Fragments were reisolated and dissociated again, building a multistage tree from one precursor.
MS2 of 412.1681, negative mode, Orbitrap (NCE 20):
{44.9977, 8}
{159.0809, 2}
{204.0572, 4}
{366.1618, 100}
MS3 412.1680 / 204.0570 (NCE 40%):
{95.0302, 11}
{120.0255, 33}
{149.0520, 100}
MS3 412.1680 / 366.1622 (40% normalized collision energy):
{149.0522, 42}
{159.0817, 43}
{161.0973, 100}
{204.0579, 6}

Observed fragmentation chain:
C22H23FN3O4-, minus CH2O2 gives C21H21FN3O2-
1. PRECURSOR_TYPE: [M+HCOO]-
2. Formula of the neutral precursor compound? C21H22FN3O2
3. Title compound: N-[(5-fluoro-1-methyl-1H-1,3-benzodiazol-2-yl)methyl]-4-phenyloxane-4-carboxamide
4. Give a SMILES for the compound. Cn1c(CNC(=O)C2(c3ccccc3)CCOCC2)nc2cc(F)ccc21
